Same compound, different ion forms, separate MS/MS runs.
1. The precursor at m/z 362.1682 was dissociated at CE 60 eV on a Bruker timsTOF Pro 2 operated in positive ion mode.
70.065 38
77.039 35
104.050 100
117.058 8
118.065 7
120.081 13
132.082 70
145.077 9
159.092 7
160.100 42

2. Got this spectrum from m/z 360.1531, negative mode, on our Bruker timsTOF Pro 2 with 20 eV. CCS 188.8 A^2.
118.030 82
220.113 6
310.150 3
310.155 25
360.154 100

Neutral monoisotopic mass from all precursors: 361.1609 from 362.1682 as [M+H]+; 361.1604 from 360.1531 as [M-H]-.
FORMULA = C19H21F2N3O2
FRAGMENTS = from the [M+H]+ precursor, 120.081 C8H10N+, 117.058 C8H7N+, 104.050 C7H6N+, 77.039 C6H5+, 70.065 C4H8N+
SMILES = O=C(CN1CCN(c2ccccc2)CC1)Nc1ccccc1OC(F)F
